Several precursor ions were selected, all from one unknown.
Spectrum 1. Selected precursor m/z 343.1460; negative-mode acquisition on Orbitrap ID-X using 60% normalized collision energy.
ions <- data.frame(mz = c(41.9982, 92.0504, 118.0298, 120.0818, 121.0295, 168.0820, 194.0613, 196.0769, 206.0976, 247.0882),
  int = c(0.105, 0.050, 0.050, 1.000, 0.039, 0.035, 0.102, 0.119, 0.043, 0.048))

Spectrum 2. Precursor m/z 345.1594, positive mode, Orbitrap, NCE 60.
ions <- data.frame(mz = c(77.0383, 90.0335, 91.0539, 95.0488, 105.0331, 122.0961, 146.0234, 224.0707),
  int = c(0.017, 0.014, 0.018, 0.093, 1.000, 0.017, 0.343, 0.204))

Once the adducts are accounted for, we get 344.1533 from 343.1460 as [M-H]-; 344.1521 from 345.1594 as [M+H]+.
{"formula": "C22H20N2O2", "fragments": "from the [M+H]+ precursor, 224.0707 C14H10NO2+; 146.0234 C8H4NO2+; 105.0331 C7H5O+", "smiles": "Cc1cccc(C)c1NC(=O)c1ccccc1NC(=O)c1ccccc1"}
